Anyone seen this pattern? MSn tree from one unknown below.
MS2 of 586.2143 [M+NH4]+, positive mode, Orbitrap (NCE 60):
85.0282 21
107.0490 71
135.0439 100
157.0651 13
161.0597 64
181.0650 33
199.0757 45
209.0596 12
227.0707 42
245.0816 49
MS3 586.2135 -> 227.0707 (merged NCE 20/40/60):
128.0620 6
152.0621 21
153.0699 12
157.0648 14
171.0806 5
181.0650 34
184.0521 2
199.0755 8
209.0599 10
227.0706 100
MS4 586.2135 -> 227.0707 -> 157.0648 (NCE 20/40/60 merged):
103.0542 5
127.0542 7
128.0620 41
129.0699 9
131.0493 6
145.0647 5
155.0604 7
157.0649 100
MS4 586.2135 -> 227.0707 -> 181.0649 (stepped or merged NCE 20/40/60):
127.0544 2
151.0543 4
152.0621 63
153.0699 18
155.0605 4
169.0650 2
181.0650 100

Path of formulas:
C26H36NO14+ -(C12H25NO11)-> C14H11O3+ -(CH2O2)-> C13H9O+
Chemical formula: C26H32O14. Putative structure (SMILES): OCC1OC(Oc2cc(O)cc(C=Cc3ccc(OC4OC(CO)C(O)C(O)C4O)cc3O)c2)C(O)C(O)C1O. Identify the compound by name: Mulberroside A. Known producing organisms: Morus alba, Morus nigra and others.
